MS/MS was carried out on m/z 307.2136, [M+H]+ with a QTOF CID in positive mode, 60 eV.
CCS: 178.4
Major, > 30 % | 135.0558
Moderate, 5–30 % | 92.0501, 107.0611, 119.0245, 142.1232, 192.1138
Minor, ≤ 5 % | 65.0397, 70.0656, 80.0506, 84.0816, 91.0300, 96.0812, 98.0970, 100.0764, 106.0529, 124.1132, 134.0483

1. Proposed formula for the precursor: C16H27N4O2+
2. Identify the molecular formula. C16H26N4O2
3. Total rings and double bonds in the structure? 6
4. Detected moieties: tertiary amine; urea; pyridine; morpholine
5. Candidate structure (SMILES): Cc1cnccc1NC(=O)N(C)CCN1CC(C)OC(C)C1
